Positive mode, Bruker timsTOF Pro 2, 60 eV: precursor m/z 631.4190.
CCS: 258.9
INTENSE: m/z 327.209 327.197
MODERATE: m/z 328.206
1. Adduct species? [2M+Na]+
2. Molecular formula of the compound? C18H28N2O2
